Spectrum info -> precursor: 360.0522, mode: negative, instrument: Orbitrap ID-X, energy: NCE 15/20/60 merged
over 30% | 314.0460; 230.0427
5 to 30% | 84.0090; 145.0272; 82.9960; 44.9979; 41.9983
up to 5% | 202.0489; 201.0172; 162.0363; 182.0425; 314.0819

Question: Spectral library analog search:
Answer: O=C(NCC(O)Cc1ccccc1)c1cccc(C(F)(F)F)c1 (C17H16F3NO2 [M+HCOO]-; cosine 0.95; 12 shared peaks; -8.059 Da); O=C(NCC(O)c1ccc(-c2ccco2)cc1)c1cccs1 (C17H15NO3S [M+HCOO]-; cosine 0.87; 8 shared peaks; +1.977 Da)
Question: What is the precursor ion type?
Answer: [M+HCOO]-
Question: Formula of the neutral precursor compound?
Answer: C14H12F3NO2S
Question: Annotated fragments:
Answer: 314.0460 C14H11F3NO2S-; 145.0272 C7H4F3-; 84.0090 C3H2NO2-; 82.9960 C4H3S-; 41.9983 CNO-
Question: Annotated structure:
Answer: O=C(NCC(O)c1cccs1)c1cccc(C(F)(F)F)c1
